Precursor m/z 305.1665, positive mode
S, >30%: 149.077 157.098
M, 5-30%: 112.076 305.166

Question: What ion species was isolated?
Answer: [M+H]+
Question: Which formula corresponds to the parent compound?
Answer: C17H21FN2O2
Question: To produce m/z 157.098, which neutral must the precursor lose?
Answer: C10H9F
Question: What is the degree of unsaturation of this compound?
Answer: 8
Question: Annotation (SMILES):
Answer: CN1C(=O)CCCC1C(=O)NC1CCCc2cc(F)ccc21
Question: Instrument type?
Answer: Bruker timsTOF Pro 2
Question: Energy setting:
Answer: 20 eV
Question: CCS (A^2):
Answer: 176.7
